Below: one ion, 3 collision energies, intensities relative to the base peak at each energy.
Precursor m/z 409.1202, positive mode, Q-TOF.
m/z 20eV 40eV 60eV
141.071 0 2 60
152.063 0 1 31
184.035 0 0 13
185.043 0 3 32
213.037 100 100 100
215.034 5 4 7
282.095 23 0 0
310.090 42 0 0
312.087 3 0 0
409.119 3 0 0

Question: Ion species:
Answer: [M+H]+
Question: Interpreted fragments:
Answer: 310.090 C18H16NO2S+, 282.095 C17H16NOS+
Question: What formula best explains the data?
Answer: C20H19F3N2O2S
Question: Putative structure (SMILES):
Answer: O=C(NCC(F)(F)F)C1CCCN1C(=O)c1cc2c(s1)-c1ccccc1CC2
Question: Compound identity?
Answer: 1-{4H,5H-naphtho[1,2-b]thiophene-2-carbonyl}-N-(2,2,2-trifluoroethyl)pyrrolidine-2-carboxamide
